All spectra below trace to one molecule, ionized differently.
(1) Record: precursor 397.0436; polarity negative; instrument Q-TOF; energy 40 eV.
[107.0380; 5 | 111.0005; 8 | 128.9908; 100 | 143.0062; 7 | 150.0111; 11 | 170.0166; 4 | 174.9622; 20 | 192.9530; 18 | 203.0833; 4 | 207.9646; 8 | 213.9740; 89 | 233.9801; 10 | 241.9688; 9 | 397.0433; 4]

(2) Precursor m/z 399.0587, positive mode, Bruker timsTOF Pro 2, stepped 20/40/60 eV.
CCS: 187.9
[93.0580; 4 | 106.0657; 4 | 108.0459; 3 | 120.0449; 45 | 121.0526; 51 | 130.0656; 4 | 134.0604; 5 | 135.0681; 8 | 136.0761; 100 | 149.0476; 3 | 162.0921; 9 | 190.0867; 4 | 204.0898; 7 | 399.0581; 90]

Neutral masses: 398.0509 from 397.0436 as [M-H]-; 398.0514 from 399.0587 as [M+H]+.
Formula: C17H16ClFN2O4S
Product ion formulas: from the [M+H]+ precursor, 204.0898 C11H12N2O2+; 190.0867 C11H12NO2+; 136.0761 C8H10NO+; 134.0604 C8H8NO+; 120.0449 C7H6NO+
2D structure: c1cccc(N2CCC(NS(=O)(=O)c3cc(Cl)ccc3F)C2=O)c1OC
Annotated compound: 5-chloro-2-fluoro-N-[1-(2-methoxyphenyl)-2-oxopyrrolidin-3-yl]benzene-1-sulfonamide
